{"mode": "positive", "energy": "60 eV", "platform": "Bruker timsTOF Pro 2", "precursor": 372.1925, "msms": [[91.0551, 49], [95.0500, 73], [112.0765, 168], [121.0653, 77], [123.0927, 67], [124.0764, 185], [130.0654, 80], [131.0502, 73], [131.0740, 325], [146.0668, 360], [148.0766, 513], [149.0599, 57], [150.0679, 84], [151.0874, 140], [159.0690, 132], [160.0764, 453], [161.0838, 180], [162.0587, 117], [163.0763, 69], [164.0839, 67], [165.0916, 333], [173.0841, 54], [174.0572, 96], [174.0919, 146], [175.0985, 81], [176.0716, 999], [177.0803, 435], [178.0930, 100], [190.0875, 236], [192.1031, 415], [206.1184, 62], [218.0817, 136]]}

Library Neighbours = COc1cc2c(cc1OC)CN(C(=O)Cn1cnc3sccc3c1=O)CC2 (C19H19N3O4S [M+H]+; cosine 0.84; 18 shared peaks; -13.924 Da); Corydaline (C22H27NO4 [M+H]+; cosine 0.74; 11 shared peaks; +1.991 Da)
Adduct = [M+H]+
Neutral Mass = 371.1845
Formula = C20H25N3O4
Precursor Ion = C20H26N3O4+
Fragments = 192.1031 C11H14NO2+; 177.0803 C10H11NO2+; 176.0716 C10H10NO2+; 160.0764 C10H10NO+; 148.0766 C9H10NO+
Name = 3-[2-(6,7-dimethoxy-1,2,3,4-tetrahydroisoquinolin-2-yl)-2-oxoethyl]-6-(propan-2-yl)-3,4-dihydropyrimidin-4-one
Smiles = COc1cc2c(cc1OC)CN(C(=O)Cn1cnc(C(C)C)cc1=O)CC2
